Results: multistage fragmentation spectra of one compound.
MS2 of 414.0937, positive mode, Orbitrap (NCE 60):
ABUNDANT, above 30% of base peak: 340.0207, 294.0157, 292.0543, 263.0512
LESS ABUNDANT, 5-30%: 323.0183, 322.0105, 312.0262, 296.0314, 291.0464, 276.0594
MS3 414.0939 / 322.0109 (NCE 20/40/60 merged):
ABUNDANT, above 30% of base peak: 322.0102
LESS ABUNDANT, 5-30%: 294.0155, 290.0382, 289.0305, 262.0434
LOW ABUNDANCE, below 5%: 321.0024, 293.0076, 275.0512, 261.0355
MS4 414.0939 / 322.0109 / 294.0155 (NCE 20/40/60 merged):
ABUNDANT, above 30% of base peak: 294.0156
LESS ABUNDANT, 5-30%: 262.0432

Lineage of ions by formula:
C20H20N3O3S2+, minus C4H12O2 gives C16H8N3OS2+, minus CO gives C15H8N3S2+
- Ion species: [M+H]+
- Which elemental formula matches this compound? C20H19N3O3S2
- Write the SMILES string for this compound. CC(C)(C)S(=O)(=O)c1cc2c(Nc3ccc4scnc4c3)ccnc2cc1O
